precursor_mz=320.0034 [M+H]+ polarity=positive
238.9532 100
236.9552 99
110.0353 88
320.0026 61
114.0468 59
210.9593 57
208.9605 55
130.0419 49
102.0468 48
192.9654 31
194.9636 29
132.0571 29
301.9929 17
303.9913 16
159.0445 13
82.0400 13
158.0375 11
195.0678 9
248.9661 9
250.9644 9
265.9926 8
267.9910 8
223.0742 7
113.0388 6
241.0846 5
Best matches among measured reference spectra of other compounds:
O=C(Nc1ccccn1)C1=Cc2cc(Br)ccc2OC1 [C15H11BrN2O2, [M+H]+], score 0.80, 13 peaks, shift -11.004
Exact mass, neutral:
318.9956
Q: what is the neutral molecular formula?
C13H10BrN3O2
Functional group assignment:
amide, benzene ring, pyrazole, aryl bromide
Give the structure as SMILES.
O=C(Nc1cc[nH]n1)C1=Cc2cc(Br)ccc2OC1
MS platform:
Bruker timsTOF Pro 2
CE:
20/40/60 eV combined
CCS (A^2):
167.1
